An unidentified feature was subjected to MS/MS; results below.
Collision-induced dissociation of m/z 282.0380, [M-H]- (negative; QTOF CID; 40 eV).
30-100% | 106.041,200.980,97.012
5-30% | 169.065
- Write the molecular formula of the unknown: C11H13N3O2S2
- Structure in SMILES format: c1(C)cc(C)nc(NS(=O)(=O)c2ccc(C)s2)n1
